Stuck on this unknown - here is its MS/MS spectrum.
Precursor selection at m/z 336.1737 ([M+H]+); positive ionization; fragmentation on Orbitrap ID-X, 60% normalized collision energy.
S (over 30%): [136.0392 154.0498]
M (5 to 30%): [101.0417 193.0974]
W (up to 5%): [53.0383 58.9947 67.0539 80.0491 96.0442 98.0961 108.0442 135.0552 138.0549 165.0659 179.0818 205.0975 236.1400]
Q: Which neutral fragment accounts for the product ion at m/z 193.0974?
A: C7H13NS
Q: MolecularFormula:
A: C17H25N3O2S
Q: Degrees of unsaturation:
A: 7
Q: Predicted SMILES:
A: Cn1cccc(C(=O)N2CCCN(C3CCSCC3)CC2)c1=O
